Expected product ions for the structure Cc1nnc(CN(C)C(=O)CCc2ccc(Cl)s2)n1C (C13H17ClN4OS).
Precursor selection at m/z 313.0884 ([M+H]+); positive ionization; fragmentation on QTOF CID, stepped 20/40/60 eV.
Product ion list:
- Mid: 130.972; 137.006; 110.071; 111.079
- High: 98.072; 141.114; 313.089
Collision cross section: 160.0
